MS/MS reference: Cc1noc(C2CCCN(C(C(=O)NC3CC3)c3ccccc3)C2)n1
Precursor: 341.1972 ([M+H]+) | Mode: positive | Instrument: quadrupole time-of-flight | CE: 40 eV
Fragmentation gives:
> 30 % at m/z 256.145 / 146.097 / 129.071 / 103.055.
5–30 % at m/z 91.055 / 145.077 / 200.108 / 94.066 / 128.063 / 215.119.
≤ 5 % at m/z 172.113 / 168.114 / 107.050 / 118.065 / 139.088 / 127.055 / 83.024 / 117.070.
